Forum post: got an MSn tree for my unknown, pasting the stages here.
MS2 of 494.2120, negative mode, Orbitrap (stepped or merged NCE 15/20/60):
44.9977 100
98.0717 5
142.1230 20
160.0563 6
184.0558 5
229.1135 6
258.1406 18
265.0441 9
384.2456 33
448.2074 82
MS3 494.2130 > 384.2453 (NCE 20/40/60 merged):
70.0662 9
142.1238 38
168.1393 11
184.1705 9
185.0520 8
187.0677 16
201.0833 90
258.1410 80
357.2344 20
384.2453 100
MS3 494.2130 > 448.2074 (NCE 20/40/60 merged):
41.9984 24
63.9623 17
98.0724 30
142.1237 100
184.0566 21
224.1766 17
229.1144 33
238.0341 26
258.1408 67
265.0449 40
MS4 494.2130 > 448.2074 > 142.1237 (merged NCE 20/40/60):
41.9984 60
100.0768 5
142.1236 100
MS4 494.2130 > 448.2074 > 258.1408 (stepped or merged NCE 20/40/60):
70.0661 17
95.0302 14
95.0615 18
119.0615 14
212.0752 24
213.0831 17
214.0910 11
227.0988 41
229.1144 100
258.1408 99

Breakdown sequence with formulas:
C24H33FN3O5S- -(CH2O4S)-> C23H31FN3O-
C24H33FN3O5S- -(CH2O2)-> C23H31FN3O3S- -(C15H15FN2O2S)-> C8H16NO-
C24H33FN3O5S- -(CH2O2)-> C23H31FN3O3S- -(C8H14O3S)-> C15H17FN3-
Adduct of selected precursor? [M+HCOO]-
Anyone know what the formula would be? C23H32FN3O3S
State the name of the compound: 1-{4-[5-(4-FLUOROPHENYL)-4-METHYL-1,1-DIOXIDO-3-ISOTHIAZOLYL]-1,4-DIAZEPAN-1-YL}-2-PROPYL-1-PENTANONE
Suggested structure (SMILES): CCCC(CCC)C(=O)N1CCCN(C2=NS(=O)(=O)C(c3ccc(F)cc3)=C2C)CC1
